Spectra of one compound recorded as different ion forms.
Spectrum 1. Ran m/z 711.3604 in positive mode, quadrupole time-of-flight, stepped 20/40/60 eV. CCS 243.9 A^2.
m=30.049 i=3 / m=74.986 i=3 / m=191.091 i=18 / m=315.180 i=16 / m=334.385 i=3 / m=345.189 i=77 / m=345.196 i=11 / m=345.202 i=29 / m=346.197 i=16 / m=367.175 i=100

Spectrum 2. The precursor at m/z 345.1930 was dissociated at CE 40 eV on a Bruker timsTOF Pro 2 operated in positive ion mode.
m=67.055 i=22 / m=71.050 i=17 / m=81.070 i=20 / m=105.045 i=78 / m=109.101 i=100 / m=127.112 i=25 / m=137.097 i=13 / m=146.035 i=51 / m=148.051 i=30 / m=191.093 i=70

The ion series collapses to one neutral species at 344.1856 from 711.3604 as [2M+Na]+; 344.1857 from 345.1930 as [M+H]+.
- Give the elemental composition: C18H24N4O3
- What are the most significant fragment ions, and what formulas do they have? from the [2M+Na]+ precursor, 367.175 C18H24N4NaO3+
- Suggested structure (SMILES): CC(C)C1OCCCC1C(=O)N(C)Cc1nc(-c2cccnc2)no1
